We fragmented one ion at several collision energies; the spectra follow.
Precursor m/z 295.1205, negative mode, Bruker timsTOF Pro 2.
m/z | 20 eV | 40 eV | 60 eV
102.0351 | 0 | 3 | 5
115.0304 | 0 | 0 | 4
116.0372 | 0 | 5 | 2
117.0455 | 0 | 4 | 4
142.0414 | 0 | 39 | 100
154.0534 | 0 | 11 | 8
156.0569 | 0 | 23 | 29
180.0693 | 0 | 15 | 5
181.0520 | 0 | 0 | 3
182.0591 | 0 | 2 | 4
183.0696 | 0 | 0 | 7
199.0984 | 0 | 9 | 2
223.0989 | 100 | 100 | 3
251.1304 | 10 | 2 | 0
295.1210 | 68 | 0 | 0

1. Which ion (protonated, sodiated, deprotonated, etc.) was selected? [M-H]-
2. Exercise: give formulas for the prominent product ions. 223.0989 C13H11N4-
3. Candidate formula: C16H16N4O2
4. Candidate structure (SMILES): n1c(C2CC2)nn2c(CCCC(=O)O)nc3ccccc3c12
